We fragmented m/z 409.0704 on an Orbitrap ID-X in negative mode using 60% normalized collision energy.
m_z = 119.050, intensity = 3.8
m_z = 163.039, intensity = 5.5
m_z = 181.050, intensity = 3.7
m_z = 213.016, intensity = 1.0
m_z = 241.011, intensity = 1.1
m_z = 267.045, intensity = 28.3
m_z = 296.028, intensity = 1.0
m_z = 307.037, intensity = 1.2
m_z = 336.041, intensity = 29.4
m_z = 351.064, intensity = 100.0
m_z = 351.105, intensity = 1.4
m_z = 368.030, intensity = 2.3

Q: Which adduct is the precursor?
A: [M-H]-
Q: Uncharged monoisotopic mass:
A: 410.0777
Q: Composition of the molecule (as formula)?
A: C20H14F4O5
Q: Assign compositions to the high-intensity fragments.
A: 351.064 C18H11F4O3-
Q: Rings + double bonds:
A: 12
Q: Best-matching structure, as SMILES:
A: CCc1cc2c(=O)c(-c3ccc(F)cc3)c(C(F)(F)F)oc2cc1OCC(=O)O
